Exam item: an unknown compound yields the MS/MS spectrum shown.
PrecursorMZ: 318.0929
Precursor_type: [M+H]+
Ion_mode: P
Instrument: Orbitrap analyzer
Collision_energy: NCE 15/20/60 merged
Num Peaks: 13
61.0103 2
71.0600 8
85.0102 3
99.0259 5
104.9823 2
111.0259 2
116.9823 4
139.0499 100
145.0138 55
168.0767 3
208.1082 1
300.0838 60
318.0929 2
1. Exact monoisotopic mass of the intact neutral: 317.0868
2. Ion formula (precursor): C12H20N3O3S2+
3. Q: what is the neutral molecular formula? C12H19N3O3S2
4. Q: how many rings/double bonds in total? 5
5. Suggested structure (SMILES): COc1nn(C)cc1C(=O)NCC1(O)CSCCSC1
